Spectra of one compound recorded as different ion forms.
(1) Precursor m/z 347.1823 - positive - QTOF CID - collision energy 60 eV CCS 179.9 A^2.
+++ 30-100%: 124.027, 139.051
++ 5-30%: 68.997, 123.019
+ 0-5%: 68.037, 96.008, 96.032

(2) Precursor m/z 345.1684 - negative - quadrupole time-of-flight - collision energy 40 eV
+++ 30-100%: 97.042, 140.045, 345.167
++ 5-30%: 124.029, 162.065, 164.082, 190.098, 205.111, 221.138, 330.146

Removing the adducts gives 346.1750 from 347.1823 as [M+H]+, 346.1757 from 345.1684 as [M-H]-.
formula	C16H22N6O3
fragments	from the [M+H]+ precursor, 139.051 C6H7N2O2+; 123.019 C5H3N2O2+; 68.037 C3H4N2+
smiles	COc1c(C(=O)N2CCC(c3cc(O)nc(N(C)C)n3)C2)cnn1C
